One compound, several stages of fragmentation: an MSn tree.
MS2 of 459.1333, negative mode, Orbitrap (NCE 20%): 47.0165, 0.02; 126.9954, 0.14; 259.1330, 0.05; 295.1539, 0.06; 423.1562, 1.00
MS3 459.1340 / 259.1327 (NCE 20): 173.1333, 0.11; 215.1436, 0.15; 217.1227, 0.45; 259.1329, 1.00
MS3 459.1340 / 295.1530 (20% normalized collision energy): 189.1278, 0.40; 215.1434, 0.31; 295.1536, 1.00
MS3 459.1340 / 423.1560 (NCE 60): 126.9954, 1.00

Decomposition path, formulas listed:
C22H29Cl2O6-, minus C6H10Cl2O3 gives C16H19O3-
C22H29Cl2O6-, minus C6H6Cl2O gives C16H23O5-
C22H29Cl2O6-, minus ClH gives C22H28ClO6-
Question: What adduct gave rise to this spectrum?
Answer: [M+Cl]-
Question: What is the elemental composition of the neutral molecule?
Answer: C22H29ClO6
Question: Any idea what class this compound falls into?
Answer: Lipids and lipid-like molecules > Fatty Acyls > Eicosanoids
Question: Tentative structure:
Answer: O=C(O)CCCC=CCC1C(O)CC(O)C1C=CC(O)COc1cccc(Cl)c1
Question: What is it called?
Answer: cloprostenol
